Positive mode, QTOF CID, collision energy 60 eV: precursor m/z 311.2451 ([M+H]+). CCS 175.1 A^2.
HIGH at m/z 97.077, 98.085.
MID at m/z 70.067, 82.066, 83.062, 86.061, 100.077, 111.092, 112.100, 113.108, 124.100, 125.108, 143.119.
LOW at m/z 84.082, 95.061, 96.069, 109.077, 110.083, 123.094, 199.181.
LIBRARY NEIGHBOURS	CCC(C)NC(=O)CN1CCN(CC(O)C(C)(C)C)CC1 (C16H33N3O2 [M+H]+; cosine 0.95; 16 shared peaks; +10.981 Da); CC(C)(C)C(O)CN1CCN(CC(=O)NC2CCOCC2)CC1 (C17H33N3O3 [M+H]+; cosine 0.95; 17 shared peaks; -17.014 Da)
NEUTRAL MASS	310.2369
CANDIDATE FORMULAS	C9H30N10S (+0.8 ppm), C16H30N4O2 (+3.1 ppm), C11H31ClN8 (+5.8 ppm), C9H27FN10O (+8.0 ppm), C21H30N2 (-9.9 ppm); 7 CHNOPSFCl formulas within 10 ppm
FORMULA	C16H30N4O2
RDBE	4
SMILES	CN(CCC#N)C(=O)CN1CCN(CC(O)C(C)(C)C)CC1
